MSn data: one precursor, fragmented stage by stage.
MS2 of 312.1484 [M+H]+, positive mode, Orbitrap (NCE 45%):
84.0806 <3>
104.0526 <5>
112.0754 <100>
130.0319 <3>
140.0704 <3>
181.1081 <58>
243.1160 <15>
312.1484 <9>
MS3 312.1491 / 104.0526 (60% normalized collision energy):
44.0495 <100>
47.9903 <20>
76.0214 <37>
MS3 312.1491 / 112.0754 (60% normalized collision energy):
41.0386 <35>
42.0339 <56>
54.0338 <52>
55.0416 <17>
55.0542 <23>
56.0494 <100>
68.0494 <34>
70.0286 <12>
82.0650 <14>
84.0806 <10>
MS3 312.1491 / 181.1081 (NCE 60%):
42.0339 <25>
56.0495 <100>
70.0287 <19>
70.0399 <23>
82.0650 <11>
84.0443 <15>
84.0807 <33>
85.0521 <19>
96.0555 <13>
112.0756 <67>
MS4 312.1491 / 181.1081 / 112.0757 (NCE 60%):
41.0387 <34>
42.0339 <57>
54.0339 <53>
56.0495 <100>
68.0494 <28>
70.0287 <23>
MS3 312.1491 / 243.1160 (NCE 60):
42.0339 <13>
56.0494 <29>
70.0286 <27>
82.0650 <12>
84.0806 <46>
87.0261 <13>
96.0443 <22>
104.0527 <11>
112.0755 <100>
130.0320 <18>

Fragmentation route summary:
C13H22N5O2S+, minus C9H12N4O2 gives C4H10NS+
C13H22N5O2S+, minus C7H12N4OS gives C6H10NO+
C13H22N5O2S+, minus C5H9NOS gives C8H13N4O+, minus C2H3N3 gives C6H10NO+
C13H22N5O2S+, minus C2H3N3 gives C11H19N2O2S+
1. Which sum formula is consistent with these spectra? C13H21N5O2S
2. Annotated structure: O=C(C1CN(CCn2nccn2)CCO1)N1CCSCC1
